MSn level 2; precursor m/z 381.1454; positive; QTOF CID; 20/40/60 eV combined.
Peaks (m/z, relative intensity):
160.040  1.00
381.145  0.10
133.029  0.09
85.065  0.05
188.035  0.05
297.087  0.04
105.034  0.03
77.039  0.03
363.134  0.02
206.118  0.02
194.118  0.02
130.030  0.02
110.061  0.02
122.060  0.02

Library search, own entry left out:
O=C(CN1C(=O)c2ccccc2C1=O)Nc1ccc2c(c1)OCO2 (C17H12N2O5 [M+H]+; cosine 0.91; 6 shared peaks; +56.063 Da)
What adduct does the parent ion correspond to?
[M+H]+
exact_mass_neutral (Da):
380.1372
Formula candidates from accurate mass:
C21H20N2O5 (+2.4 ppm), C10H19F2N10O2P (-4.4 ppm), C13H25Cl2F3N4O (+6.2 ppm); 124 CHNOPSFCl formulas within 10 ppm
What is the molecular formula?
C21H20N2O5
Precursor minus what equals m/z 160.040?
C12H15NO3
Predicted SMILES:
O=C(CN1C(=O)c2ccccc2C1=O)Nc1cccc(OCC2CCCO2)c1
Molecule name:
2-(1,3-dioxo-2,3-dihydro-1H-isoindol-2-yl)-N-{3-[(oxolan-2-yl)methoxy]phenyl}acetamide
